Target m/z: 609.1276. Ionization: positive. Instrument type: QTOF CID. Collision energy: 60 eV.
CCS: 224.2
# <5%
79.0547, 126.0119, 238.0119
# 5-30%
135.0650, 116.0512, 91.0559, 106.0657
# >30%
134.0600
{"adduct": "[2M+H]+", "neutral_mass": "304.0615", "formula": "C15H13ClN2O3", "fragments": "134.0600 C8H8NO+, 116.0512 C8H6N+, 106.0657 C7H8N+, 91.0559 C7H7+", "groups": "carboxylic acid; amide; aniline nitrogen; benzene ring; aryl chloride", "smiles": "CNc1ccccc1C(=O)Nc1ccc(Cl)c(C(=O)O)c1"}
